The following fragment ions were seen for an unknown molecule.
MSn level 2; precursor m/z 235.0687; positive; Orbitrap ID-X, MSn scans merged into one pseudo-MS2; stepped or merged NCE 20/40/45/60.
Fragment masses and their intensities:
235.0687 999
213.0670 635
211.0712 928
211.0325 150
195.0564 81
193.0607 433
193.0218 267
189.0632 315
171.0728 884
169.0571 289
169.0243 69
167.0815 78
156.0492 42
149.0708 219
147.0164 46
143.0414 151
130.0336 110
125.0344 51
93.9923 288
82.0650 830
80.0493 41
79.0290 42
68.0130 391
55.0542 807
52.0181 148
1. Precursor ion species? [M+H]+
2. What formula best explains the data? C9H9F3N2O2
3. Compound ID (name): 2-(trifluoromethyl)-5H,6H,7H,8H-imidazo[1,2-a]pyridine-3-carboxylic acid
4. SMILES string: FC(F)(F)c1nc2n(c1C(=O)O)CCCC2
